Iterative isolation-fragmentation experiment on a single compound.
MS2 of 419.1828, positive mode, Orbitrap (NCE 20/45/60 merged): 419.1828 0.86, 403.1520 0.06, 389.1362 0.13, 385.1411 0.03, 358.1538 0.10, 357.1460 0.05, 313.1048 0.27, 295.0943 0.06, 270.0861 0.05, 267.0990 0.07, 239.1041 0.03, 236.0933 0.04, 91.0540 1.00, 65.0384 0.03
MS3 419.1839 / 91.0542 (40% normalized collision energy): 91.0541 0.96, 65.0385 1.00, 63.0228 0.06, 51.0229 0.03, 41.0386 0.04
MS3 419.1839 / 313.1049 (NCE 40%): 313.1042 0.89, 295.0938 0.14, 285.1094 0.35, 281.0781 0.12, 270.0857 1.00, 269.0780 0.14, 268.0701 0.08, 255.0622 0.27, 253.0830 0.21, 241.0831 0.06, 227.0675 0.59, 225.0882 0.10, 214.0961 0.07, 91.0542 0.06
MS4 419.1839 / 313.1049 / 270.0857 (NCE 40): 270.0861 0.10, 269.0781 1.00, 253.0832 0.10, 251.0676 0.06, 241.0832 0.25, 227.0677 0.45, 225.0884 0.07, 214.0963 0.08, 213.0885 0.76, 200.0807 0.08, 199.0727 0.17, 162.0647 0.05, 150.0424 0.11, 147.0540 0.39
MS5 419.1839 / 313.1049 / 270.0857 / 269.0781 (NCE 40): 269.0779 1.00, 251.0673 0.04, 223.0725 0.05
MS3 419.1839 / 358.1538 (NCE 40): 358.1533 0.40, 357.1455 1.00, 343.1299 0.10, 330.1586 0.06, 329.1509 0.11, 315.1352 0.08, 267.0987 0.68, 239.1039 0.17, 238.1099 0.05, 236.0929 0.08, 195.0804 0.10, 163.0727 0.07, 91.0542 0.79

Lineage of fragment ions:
C22H23N6O3+, minus C15H16N6O3 gives C7H7+
C22H23N6O3+, minus C8H10 gives C14H13N6O3+
Ion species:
[M+H]+
Top-ranked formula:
C22H22N6O3
Deduced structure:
COc1cc(Nc2nc(NCc3ccccc3)c3nccnc3n2)cc(OC)c1OC
